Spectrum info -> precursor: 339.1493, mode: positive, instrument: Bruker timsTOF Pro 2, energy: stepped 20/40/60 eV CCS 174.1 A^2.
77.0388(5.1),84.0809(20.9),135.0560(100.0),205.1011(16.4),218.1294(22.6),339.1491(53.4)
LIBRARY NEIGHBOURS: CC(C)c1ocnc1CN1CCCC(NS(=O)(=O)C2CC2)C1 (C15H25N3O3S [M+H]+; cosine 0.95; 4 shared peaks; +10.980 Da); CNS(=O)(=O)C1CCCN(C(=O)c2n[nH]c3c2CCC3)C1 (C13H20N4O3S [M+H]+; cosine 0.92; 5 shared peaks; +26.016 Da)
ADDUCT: [M+H]+
FORMULA: C15H22N4O3S
FRAGMENTS: 218.1294 C12H16N3O+; 205.1011 C8H17N2O2S+; 135.0560 C7H7N2O+; 84.0809 C5H10N+; 77.0388 C6H5+
RDBE: 7
GROUPS: amide, sulfonamide, piperidine, pyrazole
NAME: 2-(1-{1H,4H,5H,6H-cyclopenta[c]pyrazole-3-carbonyl}piperidin-3-yl)-1lambda6,2-thiazolidine-1,1-dione
SMILES: c1(C(=O)N2CCCC(N3CCCS3(=O)=O)C2)n[nH]c2c1CCC2
